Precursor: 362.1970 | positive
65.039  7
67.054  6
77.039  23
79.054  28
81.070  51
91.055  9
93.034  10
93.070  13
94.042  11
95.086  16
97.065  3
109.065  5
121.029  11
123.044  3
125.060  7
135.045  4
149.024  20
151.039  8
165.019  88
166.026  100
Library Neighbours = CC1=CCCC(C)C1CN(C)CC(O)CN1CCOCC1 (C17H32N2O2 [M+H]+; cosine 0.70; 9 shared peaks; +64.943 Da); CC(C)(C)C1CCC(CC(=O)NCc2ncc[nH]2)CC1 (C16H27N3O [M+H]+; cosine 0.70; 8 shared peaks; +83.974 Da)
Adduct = [M+H]+
Neutral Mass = 361.1889
Candidate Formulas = C20H27NO5 (+2.2 ppm), C15H28ClF4N3 (-2.9 ppm), C14H28N5O4P (+5.1 ppm), C15H27F4NO4 (+5.8 ppm); 43 CHNOPSFCl formulas within 10 ppm
Formula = C20H27NO5
Precursor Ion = C20H28NO5+
Fragments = 165.019 C8H5O4+, 149.024 C8H5O3+, 81.070 C6H9+, 79.054 C6H7+, 77.039 C6H5+
Smiles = COc1cc(C(=O)OC2CC3CC(C2C)C3(C)C)ccc1OCC(N)=O
Instrument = Bruker timsTOF Pro 2
Collision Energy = 60 eV
Ccs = 202.5
